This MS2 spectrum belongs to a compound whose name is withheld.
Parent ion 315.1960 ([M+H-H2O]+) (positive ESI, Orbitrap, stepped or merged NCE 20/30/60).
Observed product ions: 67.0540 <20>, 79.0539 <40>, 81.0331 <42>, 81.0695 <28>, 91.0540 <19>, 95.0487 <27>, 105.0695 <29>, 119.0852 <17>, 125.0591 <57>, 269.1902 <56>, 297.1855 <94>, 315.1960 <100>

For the [M+H-H2O]+ case the neutral comes to 315.1960 + 17.0033 = 332.1993 Da.
12 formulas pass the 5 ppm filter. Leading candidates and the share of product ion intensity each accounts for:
C13H28N6O2S -0.5 ppm, 74%
C20H28O4 +1.6 ppm, 100%
C17H29FO5 -1.8 ppm, 100%
Result: C20H28O4 (+1.6 ppm, RDBE 7). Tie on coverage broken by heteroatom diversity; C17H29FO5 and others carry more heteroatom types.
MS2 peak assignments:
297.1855 C20H25O2+, loss of water (H2O)
269.1902 C19H25O+, loss of formic acid (or H2O + CO) (CH2O2)
125.0591 C7H9O2+, loss of C13H18O
105.0695 C8H9+, loss of C12H18O3
95.0487 C6H7O+, loss of C14H20O2
81.0695 C6H9+, loss of C14H18O3
81.0331 C5H5O+, loss of C15H22O2
79.0539 C6H7+, loss of C14H20O3
67.0540 C5H7+, loss of C15H20O3
Rough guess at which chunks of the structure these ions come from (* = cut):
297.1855 *C(=O)C1=CCCC2C(C)(CCc3ccoc3)C(C)CC(*)C12C
269.1902 *C1=CCCC2C(C)(CCc3ccoc3)C(C)CC(*)C12C
95.0487 *CCc1ccoc1
81.0331 *Cc1ccoc1
Confirmed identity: 5-[2-(FURAN-3-YL)ETHYL]-8-HYDROXY-5,6,8A-TRIMETHYL-3,4,4A,6,7,8-HEXAHYDRONAPHTHALENE-1-CARBOXYLIC ACID, C20H28O4, C1C=C(C(=O)O)C2(C)C(O)CC(C)C(C)(CCc3ccoc3)C2C1
Anyone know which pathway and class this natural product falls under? Terpenoids; Diterpenoids; Colensane and Clerodane diterpenoids
